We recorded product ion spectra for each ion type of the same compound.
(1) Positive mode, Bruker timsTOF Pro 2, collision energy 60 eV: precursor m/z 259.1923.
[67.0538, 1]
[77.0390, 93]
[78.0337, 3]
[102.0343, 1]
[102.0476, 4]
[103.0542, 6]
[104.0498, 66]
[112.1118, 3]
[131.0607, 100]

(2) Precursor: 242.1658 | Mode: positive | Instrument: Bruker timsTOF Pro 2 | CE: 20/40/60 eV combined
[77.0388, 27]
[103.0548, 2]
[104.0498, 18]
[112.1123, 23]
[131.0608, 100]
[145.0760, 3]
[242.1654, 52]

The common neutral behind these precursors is 258.1850 from 259.1923 as [M+H]+; 258.1851 from 242.1658 as [M+H-NH3]+.
So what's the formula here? C15H22N4. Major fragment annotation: from the [M+H]+ precursor, 131.0607 C8H7N2+, 77.0390 C6H5+. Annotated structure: NC1CCCCCN(Cc2n[nH]c3ccccc23)C1.
